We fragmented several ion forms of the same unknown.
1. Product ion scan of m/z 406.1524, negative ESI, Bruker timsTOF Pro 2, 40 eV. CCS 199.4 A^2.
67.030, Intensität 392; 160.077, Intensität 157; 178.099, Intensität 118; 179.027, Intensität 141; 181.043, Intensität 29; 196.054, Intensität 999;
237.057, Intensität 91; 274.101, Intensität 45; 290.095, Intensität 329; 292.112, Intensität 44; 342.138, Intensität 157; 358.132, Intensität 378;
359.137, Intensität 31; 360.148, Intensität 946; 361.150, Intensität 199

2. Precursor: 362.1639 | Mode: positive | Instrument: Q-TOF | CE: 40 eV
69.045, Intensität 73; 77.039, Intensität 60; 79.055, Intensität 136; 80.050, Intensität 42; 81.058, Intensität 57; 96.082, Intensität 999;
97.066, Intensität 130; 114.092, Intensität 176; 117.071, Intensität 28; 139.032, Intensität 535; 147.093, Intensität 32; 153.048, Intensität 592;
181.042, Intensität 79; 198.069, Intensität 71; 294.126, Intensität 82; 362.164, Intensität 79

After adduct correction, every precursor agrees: 361.1542 from 406.1524 as [M+HCOO]-, 361.1566 from 362.1639 as [M+H]+.
Empirical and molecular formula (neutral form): C19H24ClN3O2. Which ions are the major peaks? from the [M+H]+ precursor, 153.048 C9H10Cl+; 139.032 C8H8Cl+; 114.092 C6H12NO+; 96.082 C6H10N+; 79.055 C6H7+. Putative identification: rac-3-(3-chloro-4-methylphenyl)-N-[(1R,2R)-2-hydroxy-4-[(1H-imidazol-1-yl)methyl]cyclopentyl]propanamide. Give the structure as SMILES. Cc1ccc(CCC(=O)NC2CC(Cn3ccnc3)CC2O)cc1Cl.
